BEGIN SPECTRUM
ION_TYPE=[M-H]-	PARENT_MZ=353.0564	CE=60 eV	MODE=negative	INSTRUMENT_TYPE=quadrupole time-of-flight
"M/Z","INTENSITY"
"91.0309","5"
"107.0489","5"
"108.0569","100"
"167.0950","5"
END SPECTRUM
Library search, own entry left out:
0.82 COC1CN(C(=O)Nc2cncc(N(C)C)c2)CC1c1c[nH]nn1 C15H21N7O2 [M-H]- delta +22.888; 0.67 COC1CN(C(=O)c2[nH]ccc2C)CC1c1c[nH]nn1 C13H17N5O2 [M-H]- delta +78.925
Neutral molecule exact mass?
354.0650
Formula:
C15H16Cl2N4O2
Which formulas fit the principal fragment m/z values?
167.0950 C7H11N4O-, 108.0569 C5H6N3-, 91.0309 C5H3N2-
Which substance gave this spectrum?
2-(2,3-dichlorophenyl)-N-{[(2R,5S)-5-(1H-1,2,4-triazol-5-yl)oxolan-2-yl]methyl}acetamide
What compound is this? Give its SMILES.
O=C(Cc1cccc(Cl)c1Cl)NCC1CCC(c2ncn[nH]2)O1
